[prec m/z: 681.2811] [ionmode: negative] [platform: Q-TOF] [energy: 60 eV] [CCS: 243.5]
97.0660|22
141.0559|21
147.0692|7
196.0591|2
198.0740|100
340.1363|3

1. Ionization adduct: [2M-H]-
2. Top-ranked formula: C17H21F2NO4
3. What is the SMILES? CC(C)(CC(=O)O)CC(=O)N1CCCc2cc(OC(F)F)ccc21
